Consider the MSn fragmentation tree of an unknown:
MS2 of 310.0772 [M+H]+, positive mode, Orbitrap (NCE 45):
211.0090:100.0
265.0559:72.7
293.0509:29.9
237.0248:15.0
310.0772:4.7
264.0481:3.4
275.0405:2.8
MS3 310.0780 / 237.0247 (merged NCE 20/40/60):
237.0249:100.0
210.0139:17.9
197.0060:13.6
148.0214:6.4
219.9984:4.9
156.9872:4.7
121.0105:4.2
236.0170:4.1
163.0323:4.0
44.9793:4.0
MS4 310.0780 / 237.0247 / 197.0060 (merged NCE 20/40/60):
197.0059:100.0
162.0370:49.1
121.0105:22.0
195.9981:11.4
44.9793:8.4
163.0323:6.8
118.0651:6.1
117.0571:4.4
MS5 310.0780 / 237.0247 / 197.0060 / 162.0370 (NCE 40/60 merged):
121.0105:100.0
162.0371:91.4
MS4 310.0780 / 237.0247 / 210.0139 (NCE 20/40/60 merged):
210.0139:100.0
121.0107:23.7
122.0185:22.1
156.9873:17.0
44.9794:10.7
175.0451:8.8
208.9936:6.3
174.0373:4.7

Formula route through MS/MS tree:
C14H17ClN3OS+, minus C3H7NO gives C11H10ClN2S+, minus C2H2N gives C9H8ClNS+, minus Cl gives C9H8NS+
C14H17ClN3OS+, minus C3H7NO gives C11H10ClN2S+, minus CHN gives C10H9ClNS+
{"formula": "C14H16ClN3OS", "name": "1-(6-Chloro-4-methyl-1,3-benzothiazol-2-yl)piperidine-4-carboxamide", "smiles": "Cc1cc(Cl)cc2sc(N3CCC(C(N)=O)CC3)nc12"}
